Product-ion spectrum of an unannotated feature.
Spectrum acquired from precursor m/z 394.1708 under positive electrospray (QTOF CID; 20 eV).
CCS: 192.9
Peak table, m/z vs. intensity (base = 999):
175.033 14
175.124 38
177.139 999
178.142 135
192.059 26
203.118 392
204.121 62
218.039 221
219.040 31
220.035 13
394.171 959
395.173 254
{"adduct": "[M+H]+", "formula": "C21H23N5OS", "smiles": "O=C(NCc1nnc(-c2ccccc2)s1)N1CCCCCC1c1ccncc1"}
